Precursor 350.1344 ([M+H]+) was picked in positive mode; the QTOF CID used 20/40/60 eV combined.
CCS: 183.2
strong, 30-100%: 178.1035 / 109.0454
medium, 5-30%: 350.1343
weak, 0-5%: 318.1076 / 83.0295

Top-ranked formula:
C17H20FN3O2S
What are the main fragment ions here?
318.1076 C16H17FN3OS+, 178.1035 C11H13FN+, 109.0454 C7H6F+
Which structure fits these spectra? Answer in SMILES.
COCc1csc(NC(=O)C2CCCN2Cc2ccc(F)cc2)n1
